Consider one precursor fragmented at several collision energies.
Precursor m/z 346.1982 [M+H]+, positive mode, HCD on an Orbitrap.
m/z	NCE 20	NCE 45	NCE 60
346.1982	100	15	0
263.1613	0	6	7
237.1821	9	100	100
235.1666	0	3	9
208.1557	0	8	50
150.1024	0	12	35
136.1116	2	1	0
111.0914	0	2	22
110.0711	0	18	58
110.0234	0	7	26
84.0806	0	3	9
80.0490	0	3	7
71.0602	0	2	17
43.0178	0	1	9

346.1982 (C16H24N7O2+) is most intense at low collision energy but is overtaken by 237.1821 (C11H21N6+) at high collision energy.
fragments: 237.1821 C11H21N6+, 208.1557 C10H18N5+, 110.0234 C5H4NO2+
formula: C16H23N7O2
smiles: Cc1oncc1C(=O)NCc1nc(N(C)C)nc(N2CCCCC2)n1
